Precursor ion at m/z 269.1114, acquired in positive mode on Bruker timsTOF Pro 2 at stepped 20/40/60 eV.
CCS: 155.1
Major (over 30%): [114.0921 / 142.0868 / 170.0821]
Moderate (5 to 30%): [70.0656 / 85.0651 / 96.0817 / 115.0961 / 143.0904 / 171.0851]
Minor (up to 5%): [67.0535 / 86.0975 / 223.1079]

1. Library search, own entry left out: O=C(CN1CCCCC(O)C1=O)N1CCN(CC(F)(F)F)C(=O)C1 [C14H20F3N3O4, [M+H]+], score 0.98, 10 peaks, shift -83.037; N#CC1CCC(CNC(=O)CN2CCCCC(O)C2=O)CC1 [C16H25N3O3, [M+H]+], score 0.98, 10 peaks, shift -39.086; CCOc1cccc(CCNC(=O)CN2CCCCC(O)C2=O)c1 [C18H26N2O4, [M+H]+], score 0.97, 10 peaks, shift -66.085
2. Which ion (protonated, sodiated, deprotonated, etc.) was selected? [M+H]+
3. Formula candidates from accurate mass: C10H15F3N2O3 (+2.4 ppm), C10H18F2N2O2S (-5.9 ppm), C11H22FO2PS (-7.8 ppm), C8H15ClF2N6 (+9.9 ppm); 22 CHNOPSFCl formulas within 10 ppm
4. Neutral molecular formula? C10H15F3N2O3
5. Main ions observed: 170.0821 C8H12NO3+, 142.0868 C7H12NO2+, 114.0921 C6H12NO+, 96.0817 C6H10N+, 85.0651 C5H9O+, 70.0656 C4H8N+
6. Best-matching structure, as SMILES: C1CCC(O)C(=O)N(CC(=O)NCC(F)(F)F)C1
